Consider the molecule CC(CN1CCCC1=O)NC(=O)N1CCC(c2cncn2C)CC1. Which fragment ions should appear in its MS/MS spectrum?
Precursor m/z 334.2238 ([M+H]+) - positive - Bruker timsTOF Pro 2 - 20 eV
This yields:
126.093  5
166.135  80
169.098  32
334.225  100
CCS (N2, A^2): 174.6
